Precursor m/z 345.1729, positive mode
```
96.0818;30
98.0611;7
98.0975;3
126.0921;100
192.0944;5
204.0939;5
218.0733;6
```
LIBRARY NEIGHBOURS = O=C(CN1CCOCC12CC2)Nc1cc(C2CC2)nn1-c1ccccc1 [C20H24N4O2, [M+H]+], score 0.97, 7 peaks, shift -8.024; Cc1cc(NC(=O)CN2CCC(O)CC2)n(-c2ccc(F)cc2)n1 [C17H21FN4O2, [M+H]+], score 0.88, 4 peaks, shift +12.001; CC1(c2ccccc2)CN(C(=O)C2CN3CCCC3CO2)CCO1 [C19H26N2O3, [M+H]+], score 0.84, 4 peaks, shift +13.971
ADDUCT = [M+H]+
FORMULA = C18H21FN4O2
PRECURSOR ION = C18H22FN4O2+
FRAGMENTS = 126.0921 C7H12NO+; 98.0611 C5H8NO+; 96.0818 C6H10N+
SMILES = Cc1cc(NC(=O)CN2CCOCC23CC3)n(-c2ccc(F)cc2)n1
INSTRUMENT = Bruker timsTOF Pro 2
COLLISION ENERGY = 40 eV
CCS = 179.4
